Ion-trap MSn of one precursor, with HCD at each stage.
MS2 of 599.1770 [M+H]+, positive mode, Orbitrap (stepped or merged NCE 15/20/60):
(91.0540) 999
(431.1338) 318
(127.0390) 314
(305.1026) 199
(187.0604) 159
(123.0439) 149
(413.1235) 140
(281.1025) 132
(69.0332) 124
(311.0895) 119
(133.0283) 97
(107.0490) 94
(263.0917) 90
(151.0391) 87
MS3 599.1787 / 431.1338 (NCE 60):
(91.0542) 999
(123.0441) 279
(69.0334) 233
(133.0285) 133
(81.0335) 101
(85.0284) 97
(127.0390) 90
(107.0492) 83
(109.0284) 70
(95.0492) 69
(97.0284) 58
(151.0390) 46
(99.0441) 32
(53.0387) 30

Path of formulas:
C30H31O13+, minus C8H8O4 gives C22H23O9+
Q: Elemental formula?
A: C30H30O13
Q: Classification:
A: Saccharolipids
Q: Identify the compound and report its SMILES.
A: O=C1C=CC(O)(CC(=O)OCC2OC(OC(=O)CC3(O)C=CC(=O)C=C3)C(OC(=O)Cc3ccccc3)C(O)C2O)C=C1
Q: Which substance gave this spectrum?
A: Jacaglabroside b
Q: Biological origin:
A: Jacaranda glabra
